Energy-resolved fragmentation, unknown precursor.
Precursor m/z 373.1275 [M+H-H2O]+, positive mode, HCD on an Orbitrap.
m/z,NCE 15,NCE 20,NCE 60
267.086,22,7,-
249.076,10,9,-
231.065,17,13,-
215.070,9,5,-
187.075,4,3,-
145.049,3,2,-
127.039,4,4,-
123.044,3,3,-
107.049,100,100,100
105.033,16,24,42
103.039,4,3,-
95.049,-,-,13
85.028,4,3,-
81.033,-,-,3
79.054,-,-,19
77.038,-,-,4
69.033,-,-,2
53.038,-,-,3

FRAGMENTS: 267.086 C13H15O6+, 249.076 C13H13O5+, 231.065 C13H11O4+, 107.049 C7H7O+, 105.033 C7H5O+, 95.049 C6H7O+, 79.054 C6H7+
FORMULA: C20H22O8
CLASS: Organooxygen compounds / Carbohydrates and carbohydrate conjugates
NAME: Populin
SMILES: O=C(OCC1OC(Oc2ccccc2CO)C(O)C(O)C1O)c1ccccc1
MAIN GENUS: Populus
